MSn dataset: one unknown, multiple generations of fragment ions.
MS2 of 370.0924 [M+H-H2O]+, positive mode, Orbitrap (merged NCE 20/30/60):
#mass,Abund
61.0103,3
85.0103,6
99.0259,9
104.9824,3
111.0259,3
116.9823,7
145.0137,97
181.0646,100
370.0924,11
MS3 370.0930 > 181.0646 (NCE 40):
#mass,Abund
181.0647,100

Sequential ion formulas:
C20H20NO2S2+ -(C7H11NOS2)-> C13H9O+
Question: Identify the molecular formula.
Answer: C20H21NO3S2
Question: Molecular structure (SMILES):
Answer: O=C(NCC1(O)CSCCSC1)C1c2ccccc2Oc2ccccc21
